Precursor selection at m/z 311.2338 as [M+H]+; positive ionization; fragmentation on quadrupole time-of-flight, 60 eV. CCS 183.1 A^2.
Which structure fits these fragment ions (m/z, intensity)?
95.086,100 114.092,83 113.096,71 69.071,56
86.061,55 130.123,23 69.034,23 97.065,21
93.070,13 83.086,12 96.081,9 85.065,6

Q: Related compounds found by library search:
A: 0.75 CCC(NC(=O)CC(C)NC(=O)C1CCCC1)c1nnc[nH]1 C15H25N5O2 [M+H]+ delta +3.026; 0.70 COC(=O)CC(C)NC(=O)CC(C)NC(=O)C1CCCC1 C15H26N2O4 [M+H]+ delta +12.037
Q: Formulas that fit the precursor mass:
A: C10H30N8OS (+0.6 ppm), C17H30N2O3 (+2.8 ppm), C11H31N6O2P (+6.2 ppm), C17H33ClF2 (+8.5 ppm); 11 CHNOPSFCl formulas within 10 ppm
Q: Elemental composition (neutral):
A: C17H30N2O3
Q: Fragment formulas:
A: 130.123 C7H16NO+, 114.092 C6H12NO+, 113.096 C7H13O+, 97.065 C6H9O+, 95.086 C7H11+, 86.061 C4H8NO+, 69.071 C5H9+, 69.034 C4H5O+
Q: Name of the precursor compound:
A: 3-(cyclopentylformamido)-N-[(4-methyloxan-4-yl)methyl]butanamide
Q: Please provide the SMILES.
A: CC(CC(=O)NCC1(C)CCOCC1)NC(=O)C1CCCC1
